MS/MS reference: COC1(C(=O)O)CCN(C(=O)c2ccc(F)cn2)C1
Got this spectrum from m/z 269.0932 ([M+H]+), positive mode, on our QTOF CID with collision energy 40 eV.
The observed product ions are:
**Strong, 30-100%** 96.025 [C5H3FN+]
**Medium, 5-30%** 76.018 [C5H2N+]	124.020 [C6H3FNO+]
**Weak, 0-5%** 114.035	190.054 [C10H7FN2O+]	205.078 [C11H10FN2O+]
